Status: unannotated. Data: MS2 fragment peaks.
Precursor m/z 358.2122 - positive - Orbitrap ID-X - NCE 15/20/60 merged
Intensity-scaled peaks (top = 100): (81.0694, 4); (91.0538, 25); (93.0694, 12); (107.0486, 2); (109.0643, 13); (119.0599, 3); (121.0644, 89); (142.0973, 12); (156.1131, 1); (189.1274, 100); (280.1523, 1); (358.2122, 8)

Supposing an [M+H]+ ion, M works out to 358.2122 - 1.0073 = 357.2049 Da.
5 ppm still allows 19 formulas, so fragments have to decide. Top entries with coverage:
C20H27N3O3 -0.9 ppm, 99%
C15H28ClN7O +1.5 ppm, 99%
C14H28N7O2P +2.0 ppm, 100%
C13H24FN9O2 +3.4 ppm, 100%
Fragment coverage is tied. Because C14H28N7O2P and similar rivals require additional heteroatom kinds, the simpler C20H27N3O3 is chosen (-0.9 ppm; RDBE 9).
Interpreting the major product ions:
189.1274 C13H17O+, loss of C7H11N3O2
142.0973 C6H12N3O+, loss of C14H16O2
121.0644 C8H9O+, loss of C12H19N3O2
109.0643 C7H9O+, loss of C13H19N3O2
93.0694 C7H9+, loss of C13H19N3O3
91.0538 C7H7+, loss of C13H21N3O3
81.0694 C6H9+, loss of C14H19N3O3
Fragmentation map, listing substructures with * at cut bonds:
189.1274 *C1(c2ccccc2OC)CCCCC1
142.0973 *N1CCN2C(=O)NCC2C1
109.0643 *c1ccccc1OC
81.0694 *C1(*)CCCCC1
Our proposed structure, COc1ccccc1C1(C(=O)N2CCN3C(=O)NCC3C2)CCCCC1, matches the formula C20H27N3O3.
